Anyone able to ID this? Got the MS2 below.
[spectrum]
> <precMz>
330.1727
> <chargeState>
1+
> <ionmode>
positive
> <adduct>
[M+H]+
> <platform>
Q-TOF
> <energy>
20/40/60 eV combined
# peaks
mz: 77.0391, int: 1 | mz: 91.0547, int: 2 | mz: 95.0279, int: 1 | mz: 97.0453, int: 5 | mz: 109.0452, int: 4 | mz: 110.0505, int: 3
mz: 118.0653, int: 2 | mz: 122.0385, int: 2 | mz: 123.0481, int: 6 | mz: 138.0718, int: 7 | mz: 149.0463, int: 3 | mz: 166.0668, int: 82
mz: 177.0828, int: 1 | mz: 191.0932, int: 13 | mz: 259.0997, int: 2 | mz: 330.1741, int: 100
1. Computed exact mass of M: 329.1652
2. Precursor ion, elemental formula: C17H21FN5O+
3. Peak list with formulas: 191.0932 C9H11N4O+; 166.0668 C9H9FNO+; 138.0718 C8H9FN+; 123.0481 C7H6FN+; 97.0453 C6H6F+
4. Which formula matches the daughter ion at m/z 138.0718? C8H9FN+
5. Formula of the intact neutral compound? C17H20FN5O
6. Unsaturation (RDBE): 10
7. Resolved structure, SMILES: C1CCCN1c1ncncc1NC(=O)c1ccc(N(C)C)cc1F
8. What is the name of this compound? 4-(dimethylamino)-2-fluoro-N-[4-(pyrrolidin-1-yl)pyrimidin-5-yl]benzamide
